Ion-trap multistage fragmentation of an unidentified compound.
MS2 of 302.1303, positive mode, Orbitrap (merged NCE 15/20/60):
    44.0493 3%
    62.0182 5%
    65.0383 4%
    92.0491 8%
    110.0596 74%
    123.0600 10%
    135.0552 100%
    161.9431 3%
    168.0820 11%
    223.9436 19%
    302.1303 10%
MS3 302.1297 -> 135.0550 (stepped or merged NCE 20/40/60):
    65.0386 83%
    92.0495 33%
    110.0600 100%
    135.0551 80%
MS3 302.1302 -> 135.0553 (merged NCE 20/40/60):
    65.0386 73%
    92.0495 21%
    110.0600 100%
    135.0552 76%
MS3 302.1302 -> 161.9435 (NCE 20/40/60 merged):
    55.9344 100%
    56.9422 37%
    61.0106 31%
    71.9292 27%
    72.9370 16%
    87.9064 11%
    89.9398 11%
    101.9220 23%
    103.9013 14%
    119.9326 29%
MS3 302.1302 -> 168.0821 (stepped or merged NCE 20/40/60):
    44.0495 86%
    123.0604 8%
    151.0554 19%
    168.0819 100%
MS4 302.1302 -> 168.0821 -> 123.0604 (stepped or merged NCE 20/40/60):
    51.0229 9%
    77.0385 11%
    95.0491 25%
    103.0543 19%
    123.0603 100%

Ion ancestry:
C16H17FN3O2+ -(C9H10FNO)-> C7H7N2O+
C16H17FN3O2+ -(C9H10FNO)-> C7H7N2O+
C16H17FN3O2+ -(C7H6N2O)-> C9H11FNO+ -(CH3NO)-> C8H8F+
- How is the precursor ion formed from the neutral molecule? [M+H]+
- Which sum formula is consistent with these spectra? C16H16FN3O2
- Report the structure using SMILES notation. N(Cc1ccccn1)C(=O)N1CCOc2cccc(F)c2C1
